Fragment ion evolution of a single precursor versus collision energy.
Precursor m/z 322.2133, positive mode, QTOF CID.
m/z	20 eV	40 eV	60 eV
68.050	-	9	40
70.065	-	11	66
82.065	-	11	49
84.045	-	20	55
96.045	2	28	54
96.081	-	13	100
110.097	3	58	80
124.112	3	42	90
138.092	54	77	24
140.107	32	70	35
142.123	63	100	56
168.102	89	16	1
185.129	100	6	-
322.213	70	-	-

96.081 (C6H10N+) becomes the base peak at high energy, while 185.129 (C9H17N2O2+) holds that role at low energy.
adduct: [M+H]+
formula: C17H27N3O3
smiles: CC1CC1N1CC(NC(=O)N2CCCC2C2CCCO2)CC1=O
name: N-[1-(2-methylcyclopropyl)-5-oxopyrrolidin-3-yl]-2-(oxolan-2-yl)pyrrolidine-1-carboxamide
